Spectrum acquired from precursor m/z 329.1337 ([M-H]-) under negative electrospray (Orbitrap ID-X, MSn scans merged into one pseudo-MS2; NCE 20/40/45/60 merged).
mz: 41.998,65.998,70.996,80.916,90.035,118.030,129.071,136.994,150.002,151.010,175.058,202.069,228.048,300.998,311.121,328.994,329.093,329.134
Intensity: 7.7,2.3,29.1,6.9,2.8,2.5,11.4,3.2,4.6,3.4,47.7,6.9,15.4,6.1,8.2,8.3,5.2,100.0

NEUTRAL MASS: 330.1402
CANDIDATE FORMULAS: C26H18 (+0.4 ppm), C10H24ClFN6OS (+1.5 ppm), C12H21F3N2O5 (+2.2 ppm), C18H22N2O2S (+2.4 ppm), C15H20F6O (-2.6 ppm); 29 CHNOPSFCl formulas within 5 ppm
FORMULA: C18H22N2O2S
PRECURSOR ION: C18H21N2O2S-
SMILES: Cc1c(Cc2ccccc2)sc(NC(=O)C(C)(C)C)c1C(N)=O
